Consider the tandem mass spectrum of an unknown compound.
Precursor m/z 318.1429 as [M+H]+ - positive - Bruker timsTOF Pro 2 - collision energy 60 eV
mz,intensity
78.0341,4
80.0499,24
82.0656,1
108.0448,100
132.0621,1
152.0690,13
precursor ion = C14H19F3N3O2+
fragments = 152.0690 C6H9F3N+, 108.0448 C6H6NO+, 80.0499 C5H6N+, 78.0341 C5H4N+
formula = C14H18F3N3O2
rdbe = 6
groups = amide; piperidine; trifluoromethyl
smiles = CC(=O)N1CC(NC(=O)c2[nH]ccc2C)CCC1C(F)(F)F
